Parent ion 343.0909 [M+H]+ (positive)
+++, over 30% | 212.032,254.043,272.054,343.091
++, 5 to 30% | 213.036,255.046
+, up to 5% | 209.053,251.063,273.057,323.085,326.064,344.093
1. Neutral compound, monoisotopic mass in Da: 342.0827
2. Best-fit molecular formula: C15H13F3N2O4
3. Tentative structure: Cc1onc(-c2ccc(C(F)(F)F)cc2)c1C(=O)OC(C)C(N)=O
4. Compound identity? 1-carbamoylethyl 5-methyl-3-[4-(trifluoromethyl)phenyl]-1,2-oxazole-4-carboxylate
5. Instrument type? Bruker timsTOF Pro 2
6. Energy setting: 20 eV
7. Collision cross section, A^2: 174.7
